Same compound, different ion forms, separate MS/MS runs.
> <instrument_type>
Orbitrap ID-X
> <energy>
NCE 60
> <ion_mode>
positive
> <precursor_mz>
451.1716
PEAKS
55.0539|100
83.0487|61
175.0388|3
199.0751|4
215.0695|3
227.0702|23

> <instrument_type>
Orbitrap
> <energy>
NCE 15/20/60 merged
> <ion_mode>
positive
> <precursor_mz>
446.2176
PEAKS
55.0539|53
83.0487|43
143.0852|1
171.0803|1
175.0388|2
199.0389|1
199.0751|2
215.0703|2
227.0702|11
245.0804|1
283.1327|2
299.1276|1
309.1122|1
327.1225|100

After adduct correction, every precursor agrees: 428.1824 from 451.1716 as [M+Na]+; 428.1838 from 446.2176 as [M+NH4]+.
{"formula": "C24H28O7", "fragments": "from the [M+NH4]+ precursor, 327.1225 C19H19O5+; 227.0702 C14H11O3+; 83.0487 C5H7O+; 55.0539 C4H7+", "class": "Phenylpropanoids and polyketides / Coumarins and derivatives", "smiles": "c12oc(=O)ccc1ccc1c2C(OC(=O)CC(C)C)C(OC(=O)C(C)=CC)C(C)(C)O1"}
